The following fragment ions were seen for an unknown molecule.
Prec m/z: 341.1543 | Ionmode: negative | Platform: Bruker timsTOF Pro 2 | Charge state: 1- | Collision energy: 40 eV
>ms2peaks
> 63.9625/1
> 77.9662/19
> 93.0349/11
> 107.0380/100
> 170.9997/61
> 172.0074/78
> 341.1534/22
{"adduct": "[M-H]-", "formula": "C16H26N2O4S", "smiles": "CCCC1(CO)CCN(CCOc2ccc(S(N)(=O)=O)cc2)C1", "name": "4-{2-[3-(hydroxymethyl)-3-propylpyrrolidin-1-yl]ethoxy}benzene-1-sulfonamide"}
